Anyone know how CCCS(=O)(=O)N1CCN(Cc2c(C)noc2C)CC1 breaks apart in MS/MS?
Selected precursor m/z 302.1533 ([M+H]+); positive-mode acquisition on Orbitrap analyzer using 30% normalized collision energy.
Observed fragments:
(62.0182,23)
(68.0491,302)
(83.0600,32)
(110.0596,999)
(193.1006,107)
